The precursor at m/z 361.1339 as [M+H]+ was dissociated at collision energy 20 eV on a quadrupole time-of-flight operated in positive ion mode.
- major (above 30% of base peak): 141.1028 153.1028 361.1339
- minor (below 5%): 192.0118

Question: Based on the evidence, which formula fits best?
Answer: C17H20N4O3S
Question: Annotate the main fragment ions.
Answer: 192.0118 C9H6NO2S+; 153.1028 C8H13N2O+; 141.1028 C7H13N2O+
Question: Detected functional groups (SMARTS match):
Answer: amide; methoxy; furan; pyrazole; thiazole
Question: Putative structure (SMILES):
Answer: CCc1nn(C)c(OC)c1CNC(=O)c1nc(-c2ccco2)sc1C
Question: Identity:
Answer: N-[(3-ethyl-5-methoxy-1-methyl-1H-pyrazol-4-yl)methyl]-2-(furan-2-yl)-5-methyl-1,3-thiazole-4-carboxamide
